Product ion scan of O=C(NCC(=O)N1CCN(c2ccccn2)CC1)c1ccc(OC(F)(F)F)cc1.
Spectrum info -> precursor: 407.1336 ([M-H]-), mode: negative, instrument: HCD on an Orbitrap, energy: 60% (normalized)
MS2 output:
<peaks>
41.998; 4% <CNO->,
84.990; 100%,
93.045; 16%,
119.061; 3%,
125.035; 4% <C5H5N2O2->,
162.103; 4%,
175.026; 5%,
200.032; 30%,
244.021; 16%
</peaks>
